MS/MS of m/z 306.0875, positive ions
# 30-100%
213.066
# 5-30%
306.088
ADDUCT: [M+H]+
CANDIDATE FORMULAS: C10H16F4NO3P (-0.6 ppm), C17H11N3O3 (+0.6 ppm), C14H12FN3O4 (-3.1 ppm), C8H20ClN3O5S (-3.3 ppm), C7H17F2N5O2S2 (+3.4 ppm); 28 CHNOPSFCl formulas within 5 ppm
FORMULA: C17H11N3O3
FRAGMENTS: 213.066 C12H9N2O2+
SMILES: c1ccoc1-c1nc2ccccc2c(=O)n1N=Cc1ccco1
INSTRUMENT: Orbitrap ID-X
COLLISION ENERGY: NCE 20
